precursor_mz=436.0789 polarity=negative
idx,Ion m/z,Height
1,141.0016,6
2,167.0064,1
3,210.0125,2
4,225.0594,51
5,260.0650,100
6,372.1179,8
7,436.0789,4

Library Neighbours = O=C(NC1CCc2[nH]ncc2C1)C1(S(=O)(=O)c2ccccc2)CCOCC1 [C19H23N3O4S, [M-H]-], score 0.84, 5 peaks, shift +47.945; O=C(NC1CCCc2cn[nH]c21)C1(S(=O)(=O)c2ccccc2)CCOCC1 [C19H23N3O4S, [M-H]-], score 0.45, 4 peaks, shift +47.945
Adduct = [M-H]-
Neutral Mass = 437.0864
Candidate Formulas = C21H21ClFNO4S (-0.5 ppm), C10H19F3N7O5PS (+0.8 ppm), C17H16F5N3O3S (+6.7 ppm); 276 CHNOPSFCl formulas within 10 ppm
Formula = C21H21ClFNO4S
Smiles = O=C(NC1CC1c1ccc(Cl)c(F)c1)C1(S(=O)(=O)c2ccccc2)CCOCC1
Instrument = Bruker timsTOF Pro 2
Collision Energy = 20 eV
Ccs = 197.4
